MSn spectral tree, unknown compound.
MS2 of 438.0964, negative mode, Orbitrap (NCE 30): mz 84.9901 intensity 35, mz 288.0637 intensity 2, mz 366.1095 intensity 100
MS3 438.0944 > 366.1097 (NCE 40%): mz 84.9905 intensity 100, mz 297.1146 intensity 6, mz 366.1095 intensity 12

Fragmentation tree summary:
C24H15F3NO4- -(C2O3)-> C22H15F3NO-
{"adduct": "[M-H]-", "formula": "C24H16F3NO4", "smiles": "O=C(O)C(=O)c1cn(Cc2ccccc2)c2ccc(-c3ccc(OC(F)(F)F)cc3)cc12", "name": "Tiplaxtinin"}
